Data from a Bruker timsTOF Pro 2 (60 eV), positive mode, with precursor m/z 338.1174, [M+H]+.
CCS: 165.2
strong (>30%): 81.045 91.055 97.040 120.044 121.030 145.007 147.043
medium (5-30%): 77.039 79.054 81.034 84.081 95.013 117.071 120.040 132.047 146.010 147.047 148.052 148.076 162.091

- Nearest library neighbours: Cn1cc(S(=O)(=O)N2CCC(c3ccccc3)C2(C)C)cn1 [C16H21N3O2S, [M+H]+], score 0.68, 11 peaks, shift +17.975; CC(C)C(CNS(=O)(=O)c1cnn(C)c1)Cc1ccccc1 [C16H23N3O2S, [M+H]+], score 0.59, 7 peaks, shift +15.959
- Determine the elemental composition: C15H19N3O4S
- For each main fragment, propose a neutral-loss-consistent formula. 147.043 C9H7O2+; 145.007 C4H5N2O2S+; 121.030 C7H5O2+; 91.055 C7H7+; 81.045 C4H5N2+
- Proposed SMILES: CCN(CC1COc2ccccc2O1)S(=O)(=O)c1cnn(C)c1
- Give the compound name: N-[(2,3-dihydro-1,4-benzodioxin-2-yl)methyl]-N-ethyl-1-methyl-1H-pyrazole-4-sulfonamide
